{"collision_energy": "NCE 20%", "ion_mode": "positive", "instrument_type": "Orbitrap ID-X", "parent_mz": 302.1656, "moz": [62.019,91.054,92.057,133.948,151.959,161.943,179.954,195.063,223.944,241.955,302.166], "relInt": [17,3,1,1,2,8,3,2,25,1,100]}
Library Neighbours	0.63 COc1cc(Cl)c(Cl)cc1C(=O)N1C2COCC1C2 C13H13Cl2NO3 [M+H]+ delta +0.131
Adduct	[M+H]+
Candidate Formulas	C9H24FN5O3S (-0.2 ppm), C20H19N3 (+1.4 ppm), C17H20FN3O (-2.4 ppm), C19H24ClN (-4.7 ppm); 10 CHNOPSFCl formulas within 5 ppm
Formula	C20H19N3
Smiles	CC1=CC(=C(c2ccc(N)cc2)c2ccc(N)cc2)C=CC1=N
Name	4-[(4-Aminophenyl)(4-iminocyclohexa-2,5-dien-1-ylidene)methyl]-2-methylaniline
